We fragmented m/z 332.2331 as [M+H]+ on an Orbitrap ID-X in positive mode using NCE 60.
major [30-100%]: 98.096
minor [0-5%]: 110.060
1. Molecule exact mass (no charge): 331.2260
2. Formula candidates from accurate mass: C19H29N3O2 (-0.5 ppm), C14H30ClN7 (+2.1 ppm), C12H29N9S (-2.5 ppm), C16H30FN3O3 (-3.9 ppm); 7 CHNOPSFCl formulas within 5 ppm
3. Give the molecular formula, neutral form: C19H29N3O2
4. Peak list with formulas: 98.096 C6H12N+
5. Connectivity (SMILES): Cc1cnccc1OCC1CCN(C(=O)NC2CCCCC2)CC1
